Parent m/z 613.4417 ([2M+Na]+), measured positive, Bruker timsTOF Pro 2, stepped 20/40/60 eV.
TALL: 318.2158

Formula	C16H29N3O2
Precursor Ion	C32H58N6NaO4+
